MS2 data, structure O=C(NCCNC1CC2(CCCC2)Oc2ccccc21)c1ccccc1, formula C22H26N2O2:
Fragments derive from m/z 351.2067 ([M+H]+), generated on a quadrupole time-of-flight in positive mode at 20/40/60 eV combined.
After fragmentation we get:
77.039,5% <C6H5+>;79.055,3% <C6H7+>;91.055,5% <C7H7+>;105.034,4% <C7H5O+>;107.050,43% <C7H7O+>;119.050,7% <C8H7O+>;131.050,7% <C9H7O+>;133.065,8% <C9H9O+>;145.065,19% <C10H9O+>;148.076,16% <C9H10NO+>;165.103,10% <C9H13N2O+>;187.112,100% <C13H15O+>
CCS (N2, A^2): 191.4
